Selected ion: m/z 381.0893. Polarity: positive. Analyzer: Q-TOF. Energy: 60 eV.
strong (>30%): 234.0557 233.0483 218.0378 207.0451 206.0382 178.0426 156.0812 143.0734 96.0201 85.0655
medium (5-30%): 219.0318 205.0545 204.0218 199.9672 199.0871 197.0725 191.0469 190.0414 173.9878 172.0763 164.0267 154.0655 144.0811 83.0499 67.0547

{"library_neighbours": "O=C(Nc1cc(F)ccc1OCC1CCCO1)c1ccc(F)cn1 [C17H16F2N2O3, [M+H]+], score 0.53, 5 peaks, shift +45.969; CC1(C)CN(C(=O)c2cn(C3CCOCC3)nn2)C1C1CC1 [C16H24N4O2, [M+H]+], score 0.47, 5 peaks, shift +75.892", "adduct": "[M+H]+", "candidate_formulas": "C11H16N4O11 (+1.2 ppm), C17H18Cl2N4O2 (+3.5 ppm), C14H22FN2O3PS2 (+7.0 ppm), C11H17ClN6O7 (-7.1 ppm), C20H16F4OS (-9.9 ppm); 179 CHNOPSFCl formulas within 10 ppm", "formula": "C17H18Cl2N4O2", "fragments": "199.9672 C8H4Cl2NO+, 178.0426 C10H9ClN+, 173.9878 C7H6Cl2N+, 164.0267 C9H7ClN+, 96.0201 C3H2N3O+, 85.0655 C5H9O+, 83.0499 C5H7O+, 67.0547 C5H7+", "smiles": "O=C(c1cn(C2CCOCC2)nn1)N1CCCc2c(Cl)cc(Cl)cc21"}
